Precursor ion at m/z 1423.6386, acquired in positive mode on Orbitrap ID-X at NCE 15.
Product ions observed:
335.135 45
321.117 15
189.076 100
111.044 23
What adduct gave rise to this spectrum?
[M+H]+
Empirical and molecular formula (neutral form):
C66H102O33
Formula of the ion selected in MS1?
C66H103O33+
Annotate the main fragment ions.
189.076 C8H13O5+
Biosynthetic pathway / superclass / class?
Terpenoids > Triterpenoids > Oleanane triterpenoids
Which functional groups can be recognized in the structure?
carboxylic acid; ester; aldehyde; alcohol; glycoside
Canonical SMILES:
CC(=O)OC1C(C)OC(OC(=O)C23CCC(C)(C)CC2C2=CCC4C5(C)CCC(OC6OC(C(=O)O)C(O)C(O)C6OC6OC(CO)C(O)C(O)C6O)C(C)(C=O)C5CCC4(C)C2(C)CC3O)C(OC2OC(C)C(OC3OCC(O)C(O)C3O)C(O)C2O)C1OC1OC(CO)C(O)C1O
Detected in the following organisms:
Gypsophila vaccaria
